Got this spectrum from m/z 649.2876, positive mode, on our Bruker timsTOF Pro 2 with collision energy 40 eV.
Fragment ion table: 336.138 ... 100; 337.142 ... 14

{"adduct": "[2M+Na]+", "formula": "C16H21F2NO3"}
